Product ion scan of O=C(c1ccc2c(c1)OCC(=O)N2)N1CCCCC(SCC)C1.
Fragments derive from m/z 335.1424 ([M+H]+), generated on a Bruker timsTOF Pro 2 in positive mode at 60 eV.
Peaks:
m/z 92.050 [438], 106.029 [652], 120.045 [303], 148.040 [1000], 151.022 [353], 152.030 [310], 167.053 [344], 176.035 [901]
